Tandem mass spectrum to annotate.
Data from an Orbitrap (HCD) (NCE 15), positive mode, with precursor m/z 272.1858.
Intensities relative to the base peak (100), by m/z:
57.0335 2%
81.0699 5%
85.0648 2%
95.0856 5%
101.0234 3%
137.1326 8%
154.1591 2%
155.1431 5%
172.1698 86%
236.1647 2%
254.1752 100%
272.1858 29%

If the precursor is [M+H]+, then M = 272.1858 - 1.0073 = 271.1785 Da.
A 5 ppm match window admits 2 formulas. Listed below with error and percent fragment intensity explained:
C14H25NO4 +0.6 ppm, 99%
C15H21N5 -4.3 ppm, 9%
Only C14H25NO4 explains m/z 254.1752, assigning it to C14H24NO3+; C15H21N5 does not.
We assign C14H25NO4, which fits the MS/MS peaks best (+0.6 ppm; RDBE = 3).
Annotated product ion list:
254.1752 C14H24NO3+, loss of water (H2O)
172.1698 C10H22NO+, loss of C4H4O3
155.1431 C10H19O+, loss of C4H7NO3
137.1326 C10H17+, loss of C4H9NO4
95.0856 C7H11+, loss of C7H15NO4
81.0699 C6H9+, loss of C8H17NO4
Pieces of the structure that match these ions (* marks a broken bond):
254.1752 *C(=O)CCC(=O)NC(C)C(=O)CCCCCCC
172.1698 *NC(C)C(=O)CCCCCCC
155.1431 *C(C)C(=O)CCCCCCC
81.0699 *CCCCCC*
Chemical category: Fatty amides
Structure: CCCCCCCC(=O)C(C)NC(=O)CCC(=O)O (C14H25NO4).
